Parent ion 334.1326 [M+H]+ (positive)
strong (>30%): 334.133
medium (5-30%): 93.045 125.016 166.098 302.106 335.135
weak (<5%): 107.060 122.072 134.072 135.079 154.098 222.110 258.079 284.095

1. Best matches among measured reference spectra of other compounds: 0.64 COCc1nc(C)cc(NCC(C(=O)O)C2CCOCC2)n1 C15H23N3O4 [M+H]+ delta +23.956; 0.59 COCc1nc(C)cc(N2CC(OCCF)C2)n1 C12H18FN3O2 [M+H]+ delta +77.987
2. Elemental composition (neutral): C17H20ClN3O2
3. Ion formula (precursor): C17H21ClN3O2+
4. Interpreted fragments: 302.106 C16H17ClN3O+, 166.098 C8H12N3O+, 125.016 C7H6Cl+, 107.060 C6H7N2+, 93.045 C5H5N2+
5. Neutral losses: CH4O (methanol) to 302.106
6. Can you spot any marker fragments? 125.016 = chlorobenzyl
7. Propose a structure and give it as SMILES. COCc1nc(C)cc(N2CCC(O)C2c2ccc(Cl)cc2)n1
8. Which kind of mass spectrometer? Bruker timsTOF Pro 2
9. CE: 20/40/60 eV combined
10. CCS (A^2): 180.6
